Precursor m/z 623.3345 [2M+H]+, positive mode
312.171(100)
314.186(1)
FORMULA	C18H21N3O2
FRAGMENTS	312.171 C18H22N3O2+
INSTRUMENT	Bruker timsTOF Pro 2
COLLISION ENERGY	20 eV
CCS	253.2
